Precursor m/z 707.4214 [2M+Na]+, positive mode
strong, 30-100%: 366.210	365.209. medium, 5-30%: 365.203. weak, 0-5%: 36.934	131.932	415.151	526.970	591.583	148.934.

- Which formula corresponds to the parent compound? C18H26N6O
- Write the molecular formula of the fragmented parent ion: C36H52N12NaO2+
- Rings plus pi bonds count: 9
- MS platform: Bruker timsTOF Pro 2
- Which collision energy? 40 eV
- Collision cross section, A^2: 272.6
